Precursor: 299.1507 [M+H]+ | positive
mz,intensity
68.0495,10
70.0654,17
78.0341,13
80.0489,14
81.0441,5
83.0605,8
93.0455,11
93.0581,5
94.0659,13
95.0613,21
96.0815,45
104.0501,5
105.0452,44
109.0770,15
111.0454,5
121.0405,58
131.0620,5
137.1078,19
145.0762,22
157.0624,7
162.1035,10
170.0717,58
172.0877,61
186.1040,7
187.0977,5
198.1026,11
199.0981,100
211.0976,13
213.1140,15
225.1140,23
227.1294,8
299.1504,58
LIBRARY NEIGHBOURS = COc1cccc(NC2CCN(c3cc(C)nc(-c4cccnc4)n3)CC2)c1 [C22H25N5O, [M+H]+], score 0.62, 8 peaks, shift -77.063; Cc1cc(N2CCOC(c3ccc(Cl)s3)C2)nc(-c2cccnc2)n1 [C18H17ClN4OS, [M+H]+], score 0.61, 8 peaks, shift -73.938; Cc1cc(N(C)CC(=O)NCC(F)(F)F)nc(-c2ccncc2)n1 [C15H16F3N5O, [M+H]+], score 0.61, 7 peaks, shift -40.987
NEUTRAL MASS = 298.1430
CANDIDATE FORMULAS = C9H18N10S (-0.8 ppm), C16H18N4O2 (+1.5 ppm), C12H26O6S (-5.3 ppm), C15H22O6 (+6.0 ppm), C10H23ClN4O4 (+8.9 ppm); 28 CHNOPSFCl formulas within 10 ppm
FORMULA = C16H18N4O2
SMILES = Cc1cc(N2CC3COCC(C2)O3)nc(-c2cccnc2)n1
NAME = 7-[6-methyl-2-(pyridin-3-yl)pyrimidin-4-yl]-3,9-dioxa-7-azabicyclo[3.3.1]nonane
INSTRUMENT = Bruker timsTOF Pro 2
COLLISION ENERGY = 60 eV
CCS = 171.0
